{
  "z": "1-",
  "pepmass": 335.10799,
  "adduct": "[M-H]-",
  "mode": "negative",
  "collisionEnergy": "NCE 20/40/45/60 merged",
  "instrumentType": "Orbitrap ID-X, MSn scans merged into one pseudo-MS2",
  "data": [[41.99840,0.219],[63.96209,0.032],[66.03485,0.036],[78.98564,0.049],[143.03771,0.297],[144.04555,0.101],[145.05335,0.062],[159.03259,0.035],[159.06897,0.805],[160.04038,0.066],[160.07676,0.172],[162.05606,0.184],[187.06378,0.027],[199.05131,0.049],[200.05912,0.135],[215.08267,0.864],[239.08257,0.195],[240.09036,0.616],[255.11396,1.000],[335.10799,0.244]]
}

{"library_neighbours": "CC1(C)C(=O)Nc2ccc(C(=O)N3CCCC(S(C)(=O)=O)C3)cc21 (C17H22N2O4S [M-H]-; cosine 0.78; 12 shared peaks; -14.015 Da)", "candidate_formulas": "C9H20N8O2S2 (+0.6 ppm), C11H23F2O7P (+1.0 ppm), C16H20N2O4S (+2.6 ppm), C11H18ClF5N4 (+3.7 ppm), C19H16F4O (+4.6 ppm); 39 CHNOPSFCl formulas within 5 ppm", "formula": "C16H20N2O4S", "fragments": "255.11396 C15H15N2O2-; 215.08267 C12H11N2O2-; 159.06897 C10H9NO-", "smiles": "CC1(C)C(=O)Nc2ccc(C(=O)N3CCC(S(C)(=O)=O)C3)cc21"}
